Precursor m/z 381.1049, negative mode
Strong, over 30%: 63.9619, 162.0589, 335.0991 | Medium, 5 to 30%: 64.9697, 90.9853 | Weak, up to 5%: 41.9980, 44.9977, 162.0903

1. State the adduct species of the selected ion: [M+HCOO]-
2. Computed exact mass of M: 336.1068
3. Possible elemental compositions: C12H18F2N4O3S (-0.2 ppm), C17H21ClN2OS (+1.1 ppm), C23H13FN2 (+1.3 ppm), C16H21N2O2PS (+1.7 ppm), C15H26ClO2PS (-3.8 ppm); 41 CHNOPSFCl formulas within 5 ppm
4. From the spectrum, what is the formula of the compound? C12H18F2N4O3S
5. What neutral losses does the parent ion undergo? CH2O2 (formic acid from the adduct) to 335.0991
6. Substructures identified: sulfone, urea, pyrazole
7. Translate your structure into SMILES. CC1CCN(C(=O)Nc2cnn(CC(F)F)c2)CCS1(=O)=O
8. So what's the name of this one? N-[1-(2,2-difluoroethyl)-1H-pyrazol-4-yl]-7-methyl-1,1-dioxo-1lambda6,4-thiazepane-4-carboxamide
9. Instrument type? Orbitrap ID-X
10. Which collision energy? NCE 15/20/60 merged
